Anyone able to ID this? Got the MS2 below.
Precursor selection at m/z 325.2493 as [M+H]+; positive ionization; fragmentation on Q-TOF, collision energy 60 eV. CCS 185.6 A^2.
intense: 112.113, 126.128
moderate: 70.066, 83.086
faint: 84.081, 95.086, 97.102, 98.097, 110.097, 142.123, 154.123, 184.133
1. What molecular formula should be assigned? C18H32N2O3
2. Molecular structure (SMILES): CC1CC(C)CN(C(=O)COCC(=O)N2CC(C)CC(C)C2)C1
